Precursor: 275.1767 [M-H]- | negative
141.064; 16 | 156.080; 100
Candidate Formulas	C16H24N2O2 (+0.7 ppm), C15H29ClO2 (-5.9 ppm), C9H21FN8O (+6.3 ppm), C14H23F3N2 (+9.6 ppm); 8 CHNOPSFCl formulas within 10 ppm
Formula	C16H24N2O2
Fragments	156.080 C11H10N-
Groups	amide; benzene ring
Name	2-[(4-tert-butylphenyl)formamido]-N-propylacetamide
Smiles	CCCNC(=O)CNC(=O)c1ccc(C(C)(C)C)cc1
Instrument	Bruker timsTOF Pro 2
Collision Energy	60 eV
Ccs	179.2
